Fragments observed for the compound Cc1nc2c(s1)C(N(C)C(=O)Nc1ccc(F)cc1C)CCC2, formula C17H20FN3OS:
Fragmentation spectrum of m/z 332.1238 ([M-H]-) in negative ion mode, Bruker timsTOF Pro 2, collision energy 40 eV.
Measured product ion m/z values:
{"MZ": [70.996, 112.022, 124.056, 130.026, 130.030, 140.054, 150.036, 179.062, 181.080], "relInt": [33, 44, 100, 5, 4, 5, 78, 7, 59]}
